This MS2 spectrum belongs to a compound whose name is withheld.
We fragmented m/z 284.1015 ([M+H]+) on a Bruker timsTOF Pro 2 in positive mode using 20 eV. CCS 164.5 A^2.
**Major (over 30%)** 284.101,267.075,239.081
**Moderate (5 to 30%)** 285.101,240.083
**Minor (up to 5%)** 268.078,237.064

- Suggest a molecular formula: C13H12F3N3O
- Resolved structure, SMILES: N#Cc1ccc(N2CCC(C(N)=O)C2)cc1C(F)(F)F
